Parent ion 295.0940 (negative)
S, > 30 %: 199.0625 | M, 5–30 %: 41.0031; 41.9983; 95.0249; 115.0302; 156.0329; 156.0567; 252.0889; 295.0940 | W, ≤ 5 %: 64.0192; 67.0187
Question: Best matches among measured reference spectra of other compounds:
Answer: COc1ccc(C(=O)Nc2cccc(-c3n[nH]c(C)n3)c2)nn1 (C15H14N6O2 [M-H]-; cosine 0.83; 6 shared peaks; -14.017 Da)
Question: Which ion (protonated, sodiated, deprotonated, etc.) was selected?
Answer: [M-H]-
Question: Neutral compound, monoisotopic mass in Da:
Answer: 296.1022
Question: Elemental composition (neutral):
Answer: C14H12N6O2
Question: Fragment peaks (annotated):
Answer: 199.0625 C10H7N4O-, 95.0249 C4H3N2O-, 41.9983 CNO-
Question: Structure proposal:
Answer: Cc1nc(-c2cccc(NC(=O)c3ccc(=O)[nH]n3)c2)n[nH]1
Question: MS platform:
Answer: Orbitrap ID-X, MSn scans merged into one pseudo-MS2
Question: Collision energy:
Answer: merged NCE 20/30/40/60
